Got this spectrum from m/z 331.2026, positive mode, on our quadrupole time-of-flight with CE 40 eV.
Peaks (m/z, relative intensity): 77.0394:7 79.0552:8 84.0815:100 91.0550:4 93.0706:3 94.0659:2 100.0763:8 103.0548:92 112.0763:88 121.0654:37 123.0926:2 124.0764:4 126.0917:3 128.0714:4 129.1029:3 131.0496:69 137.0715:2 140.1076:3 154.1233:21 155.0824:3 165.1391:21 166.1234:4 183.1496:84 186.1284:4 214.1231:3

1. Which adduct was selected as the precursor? [M+H]+
2. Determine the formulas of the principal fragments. 183.1496 C10H19N2O+; 131.0496 C9H7O+; 112.0763 C6H10NO+; 103.0548 C8H7+; 84.0815 C5H10N+
3. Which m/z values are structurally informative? 91.0550 = benzyl/tropylium; 84.0815 = tetrahydropyridinium (piperidine type); 77.0394 = phenyl
4. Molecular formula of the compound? C19H26N2O3
5. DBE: 8
6. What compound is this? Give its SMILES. O=C(NCC1CC1)C1CCCN(C(=O)C(CO)c2ccccc2)C1
